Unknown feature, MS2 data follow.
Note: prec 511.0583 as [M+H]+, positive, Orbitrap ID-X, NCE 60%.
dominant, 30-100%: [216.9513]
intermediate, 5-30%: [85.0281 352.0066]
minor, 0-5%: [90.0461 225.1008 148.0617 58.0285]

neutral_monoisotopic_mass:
510.0513
Parent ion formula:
C18H20IN6O4+
Identify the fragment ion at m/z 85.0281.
C4H5O2+
Neutral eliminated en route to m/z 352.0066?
C6H9NO4
Composition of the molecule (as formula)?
C18H19IN6O4
Rings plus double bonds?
12
Based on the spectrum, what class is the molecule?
Nucleosides, nucleotides, and analogues > Purine nucleosides
Substructures:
amide, alcohol, benzene ring, imidazole, pyrimidine
Connectivity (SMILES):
CNC(=O)C1OC(n2cnc3c(NCc4cccc(I)c4)ncnc32)C(O)C1O
Identify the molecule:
Ib-meca
